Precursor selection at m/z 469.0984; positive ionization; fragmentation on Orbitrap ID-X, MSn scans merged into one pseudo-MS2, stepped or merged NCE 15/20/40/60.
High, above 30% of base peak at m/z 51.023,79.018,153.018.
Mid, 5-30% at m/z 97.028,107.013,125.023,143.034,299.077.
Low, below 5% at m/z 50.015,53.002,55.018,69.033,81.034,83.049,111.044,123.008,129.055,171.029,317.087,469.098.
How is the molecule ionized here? [M+H]+
Possible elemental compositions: C21H23F2N2O2PS2 (+1.0 ppm), C14H19ClF2N8O4S (+1.0 ppm), C20H20O13 (+1.6 ppm), C13H23ClF6N2O5S (-2.0 ppm); 217 CHNOPSFCl formulas within 5 ppm
Q: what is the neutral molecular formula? C20H20O13
Assigned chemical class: Benzoic acids and derivatives
Biosynthetic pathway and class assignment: Shikimates and Phenylpropanoids; Phenolic acids (C6-C1); Gallotannins
Output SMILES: C1(O)C(COC(=O)c2cc(O)c(O)c(O)c2)OCC(OC(=O)c2cc(O)c(O)c(O)c2)C1O
Title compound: Ginnalin a
